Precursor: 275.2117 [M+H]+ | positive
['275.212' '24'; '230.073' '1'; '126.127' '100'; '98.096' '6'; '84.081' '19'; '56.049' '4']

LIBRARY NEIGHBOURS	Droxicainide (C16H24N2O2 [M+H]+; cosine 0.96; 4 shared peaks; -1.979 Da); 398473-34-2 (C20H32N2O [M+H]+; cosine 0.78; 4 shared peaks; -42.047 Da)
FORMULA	C17H26N2O
DIAGNOSTIC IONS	84.081 = tetrahydropyridinium (piperidine type)
RDBE	6
CLASS	Amino acids, peptides, and analogues
SMILES	CCCN1CCCCC1C(=O)Nc1c(C)cccc1C
NAME	Ropivacaine
INSTRUMENT	Orbitrap ID-X
COLLISION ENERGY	merged NCE 20/30/60
